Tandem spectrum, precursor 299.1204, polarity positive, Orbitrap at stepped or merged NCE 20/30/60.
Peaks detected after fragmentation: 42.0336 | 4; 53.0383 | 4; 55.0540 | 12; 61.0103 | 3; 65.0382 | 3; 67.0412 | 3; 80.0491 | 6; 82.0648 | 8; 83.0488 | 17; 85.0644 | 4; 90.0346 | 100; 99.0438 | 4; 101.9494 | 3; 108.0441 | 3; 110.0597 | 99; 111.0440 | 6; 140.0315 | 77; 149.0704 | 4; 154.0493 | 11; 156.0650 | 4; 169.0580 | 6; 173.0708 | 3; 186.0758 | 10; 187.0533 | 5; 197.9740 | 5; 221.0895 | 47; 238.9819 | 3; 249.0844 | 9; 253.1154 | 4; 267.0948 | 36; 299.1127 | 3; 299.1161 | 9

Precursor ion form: [M+H]+
Anyone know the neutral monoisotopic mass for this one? 298.1140
Give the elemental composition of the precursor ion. C11H18F3N2O4+
Fragment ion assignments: 267.0948 C10H14F3N2O3+; 221.0895 C9H12F3N2O+; 140.0315 C4H5F3NO+; 110.0597 C6H8NO+; 83.0488 C5H7O+
The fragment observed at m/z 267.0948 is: C10H14F3N2O3+
What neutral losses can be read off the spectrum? CH4O (methanol) to 267.0948
Molecular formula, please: C11H17F3N2O4
DBE: 3
Q: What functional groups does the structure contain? carboxylic acid, methoxy, urea, piperidine, trifluoromethyl
Deduced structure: COC1(C(=O)O)CCN(C(=O)N(C)CC(F)(F)F)CC1
